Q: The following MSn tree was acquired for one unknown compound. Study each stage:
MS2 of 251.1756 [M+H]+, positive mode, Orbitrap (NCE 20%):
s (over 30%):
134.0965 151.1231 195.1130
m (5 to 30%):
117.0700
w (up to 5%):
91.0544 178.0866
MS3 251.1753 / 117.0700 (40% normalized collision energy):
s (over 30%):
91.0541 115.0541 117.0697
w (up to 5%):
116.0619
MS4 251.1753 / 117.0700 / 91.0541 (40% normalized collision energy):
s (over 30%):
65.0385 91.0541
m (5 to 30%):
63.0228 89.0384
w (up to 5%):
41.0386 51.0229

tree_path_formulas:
C14H23N2O2+, minus C5H14N2O2 gives C9H9+, minus C2H2 gives C7H7+
Molecular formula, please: C14H22N2O2. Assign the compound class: Benzene and substituted derivatives / Phenethylamines. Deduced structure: CC(C)(C)OC(=O)NC(CN)Cc1ccccc1.
